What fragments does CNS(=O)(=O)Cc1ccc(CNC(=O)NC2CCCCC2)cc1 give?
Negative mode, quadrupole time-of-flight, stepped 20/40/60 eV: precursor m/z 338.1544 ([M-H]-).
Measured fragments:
63.963 (7, O2S-), 64.971 (8, HO2S-), 92.990 (13, CH3NO2S-), 93.997 (64, CH4NO2S-), 118.067 (83, C8H8N-), 132.084 (5), 243.151 (100, C15H19N2O-), 338.157 (2, C16H24N3O3S-)
CCS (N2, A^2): 178.0
